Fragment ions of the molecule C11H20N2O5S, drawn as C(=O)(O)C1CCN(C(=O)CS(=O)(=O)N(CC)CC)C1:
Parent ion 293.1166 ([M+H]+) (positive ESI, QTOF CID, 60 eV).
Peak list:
strong (>30%): 128.0719
medium (5-30%): 98.0611 70.0663 110.0609 82.0660 68.0510 96.0452 74.0972
Collision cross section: 163.8
